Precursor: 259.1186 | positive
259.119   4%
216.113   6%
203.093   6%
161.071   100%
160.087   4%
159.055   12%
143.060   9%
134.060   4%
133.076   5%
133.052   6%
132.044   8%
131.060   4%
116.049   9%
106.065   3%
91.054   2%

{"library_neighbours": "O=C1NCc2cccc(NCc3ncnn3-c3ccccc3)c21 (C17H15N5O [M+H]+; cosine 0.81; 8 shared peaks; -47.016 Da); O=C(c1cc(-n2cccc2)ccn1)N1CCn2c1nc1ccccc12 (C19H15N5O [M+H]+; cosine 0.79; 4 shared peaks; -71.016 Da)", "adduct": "[M+H]+", "candidate_formulas": "C13H14N4O2 (-1.4 ppm), C8H14F4N4O (+3.7 ppm), C12H18O6 (+3.8 ppm), C10H20F2O3S (+4.7 ppm); 9 CHNOPSFCl formulas within 5 ppm", "formula": "C13H14N4O2", "fragments": "161.071 C9H9N2O+, 159.055 C9H7N2O+, 143.060 C9H7N2+", "groups": "lactam, aniline nitrogen, benzene ring", "smiles": "CCc1nc(CNc2cccc3c2C(=O)NC3)no1", "instrument": "Orbitrap ID-X", "collision_energy": "NCE 15/20/60 merged"}
